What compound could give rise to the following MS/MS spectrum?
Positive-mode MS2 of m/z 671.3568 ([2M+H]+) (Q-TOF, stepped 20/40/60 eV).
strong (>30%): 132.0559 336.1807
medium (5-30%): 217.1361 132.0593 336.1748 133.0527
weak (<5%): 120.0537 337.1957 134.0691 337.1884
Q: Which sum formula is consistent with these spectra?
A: C19H21N5O
Q: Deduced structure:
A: Cc1ccc(C(=O)N2CCN(Cc3cnc4cnccn34)CC2)cc1
